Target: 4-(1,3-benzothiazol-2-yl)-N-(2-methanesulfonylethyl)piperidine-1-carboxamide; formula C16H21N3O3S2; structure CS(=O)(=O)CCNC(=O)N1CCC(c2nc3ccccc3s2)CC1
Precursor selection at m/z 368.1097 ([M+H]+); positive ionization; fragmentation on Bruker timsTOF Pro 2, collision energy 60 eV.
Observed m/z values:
94.066 [3] 95.074 [3] 109.011 [7] 130.066 [4] 136.022 [13] 147.027 [3] 148.022 [29] 149.030 [24] 154.066 [9] 162.038 [19] 168.081 [8] 169.089 [6] 173.030 [77] 174.038 [100] 175.045 [47] 186.038 [80] 187.046 [81] 200.054 [30] 202.069 [100] 245.075 [15].
